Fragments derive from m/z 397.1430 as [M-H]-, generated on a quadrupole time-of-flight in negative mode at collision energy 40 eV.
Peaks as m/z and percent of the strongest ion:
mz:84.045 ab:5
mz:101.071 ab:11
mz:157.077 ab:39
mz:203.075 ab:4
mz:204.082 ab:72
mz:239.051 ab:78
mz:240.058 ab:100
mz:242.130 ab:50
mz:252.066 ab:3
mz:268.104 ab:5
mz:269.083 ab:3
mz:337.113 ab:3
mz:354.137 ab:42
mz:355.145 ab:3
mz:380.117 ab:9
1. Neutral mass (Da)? 398.1510
2. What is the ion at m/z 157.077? C10H9N2-
3. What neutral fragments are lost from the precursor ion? H3N (ammonia) to 380.117, CHNO (isocyanic acid) to 354.137
4. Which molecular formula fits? C21H23ClN4O2
5. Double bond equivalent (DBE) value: 12
6. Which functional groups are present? amide; urea; benzene ring; indole; aryl chloride
7. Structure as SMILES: NC(=O)NCCCC(=O)NCC(c1ccccc1Cl)c1c[nH]c2ccccc12
